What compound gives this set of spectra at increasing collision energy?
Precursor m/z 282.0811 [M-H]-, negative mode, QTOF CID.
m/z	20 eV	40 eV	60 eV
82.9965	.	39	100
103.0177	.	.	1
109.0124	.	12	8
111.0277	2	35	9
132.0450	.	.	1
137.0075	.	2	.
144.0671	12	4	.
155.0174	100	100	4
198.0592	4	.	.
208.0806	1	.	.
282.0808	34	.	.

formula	C13H17NO4S
smiles	O=C(O)CC1CN(C(=O)CCc2cccs2)CCO1
